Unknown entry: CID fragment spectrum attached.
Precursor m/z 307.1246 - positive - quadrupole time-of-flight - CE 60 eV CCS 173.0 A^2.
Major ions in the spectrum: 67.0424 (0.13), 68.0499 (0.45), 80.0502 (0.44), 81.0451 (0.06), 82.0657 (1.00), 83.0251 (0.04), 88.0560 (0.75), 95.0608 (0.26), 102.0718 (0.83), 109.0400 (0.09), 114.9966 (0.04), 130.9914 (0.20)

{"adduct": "[M+H]+", "formula": "C11H19FN4O3S", "smiles": "C1(CNS(=O)(=O)c2cnn(CCOC)c2)CC(F)CN1"}
